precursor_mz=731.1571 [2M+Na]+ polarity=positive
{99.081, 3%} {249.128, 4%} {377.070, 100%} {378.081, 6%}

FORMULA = C16H13F3N2O4
SMILES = CN(Cc1ccccc1OC(F)(F)F)C(=O)c1ccc(C(=O)O)nc1
NAME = 5-[methyl({[2-(trifluoromethoxy)phenyl]methyl})carbamoyl]pyridine-2-carboxylic acid
INSTRUMENT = Bruker timsTOF Pro 2
COLLISION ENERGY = 40 eV
CCS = 251.7
